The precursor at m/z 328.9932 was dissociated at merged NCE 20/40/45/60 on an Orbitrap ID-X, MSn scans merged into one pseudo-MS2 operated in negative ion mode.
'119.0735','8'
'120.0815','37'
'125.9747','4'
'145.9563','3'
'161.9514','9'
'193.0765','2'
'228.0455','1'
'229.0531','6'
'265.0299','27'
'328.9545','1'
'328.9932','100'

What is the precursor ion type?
[M-H]-
Neutral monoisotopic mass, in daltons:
329.9997
Formula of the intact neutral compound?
C13H12Cl2N2O2S
Fragment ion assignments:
120.0815 C8H10N-, 119.0735 C8H9N-
Compound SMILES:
Cc1cc(C)cc(NS(=O)(=O)c2cnc(Cl)c(Cl)c2)c1
